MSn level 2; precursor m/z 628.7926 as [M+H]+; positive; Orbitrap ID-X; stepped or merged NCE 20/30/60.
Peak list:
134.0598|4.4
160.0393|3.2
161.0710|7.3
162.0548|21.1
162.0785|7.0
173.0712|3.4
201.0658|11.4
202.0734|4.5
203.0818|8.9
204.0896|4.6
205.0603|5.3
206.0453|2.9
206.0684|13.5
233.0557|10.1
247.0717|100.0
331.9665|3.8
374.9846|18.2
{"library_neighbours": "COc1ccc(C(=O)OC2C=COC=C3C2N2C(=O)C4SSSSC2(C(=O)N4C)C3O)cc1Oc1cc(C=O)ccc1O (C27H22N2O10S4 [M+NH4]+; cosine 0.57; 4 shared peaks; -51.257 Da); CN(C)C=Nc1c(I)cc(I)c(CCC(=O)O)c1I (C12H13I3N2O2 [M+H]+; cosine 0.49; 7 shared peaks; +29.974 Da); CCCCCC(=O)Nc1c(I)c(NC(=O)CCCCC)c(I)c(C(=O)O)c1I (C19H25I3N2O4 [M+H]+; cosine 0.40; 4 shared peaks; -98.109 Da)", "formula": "C12H11I3N2O4", "precursor_ion": "C12H12I3N2O4+", "fragments": "374.9846 C12H12IN2O4+", "class": "Benzene and substituted derivatives / Benzoic acids and derivatives", "name": "Metrizoic acid", "smiles": "CC(=O)Nc1c(I)c(C(=O)O)c(I)c(N(C)C(C)=O)c1I"}
